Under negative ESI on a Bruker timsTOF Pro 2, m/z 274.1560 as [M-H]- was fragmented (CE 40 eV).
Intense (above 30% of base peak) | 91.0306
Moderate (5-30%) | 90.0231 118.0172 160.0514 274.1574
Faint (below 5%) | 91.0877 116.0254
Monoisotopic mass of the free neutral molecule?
275.1634
Possible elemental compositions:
C15H21N3O2 (-0.4 ppm), C10H22ClN7 (+2.7 ppm), C8H21N9S (-2.9 ppm), C12H22FN3O3 (-4.5 ppm), C13H20F3N3 (+8.5 ppm); 10 CHNOPSFCl formulas within 10 ppm
Deduce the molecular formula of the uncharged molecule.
C15H21N3O2
Label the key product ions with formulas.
160.0514 C8H6N3O-, 118.0172 C6H2N2O-, 91.0306 C5H3N2-
Annotated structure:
CC(C)(C)C1OCCC1CNC(=O)c1c[nH]c(C#N)c1
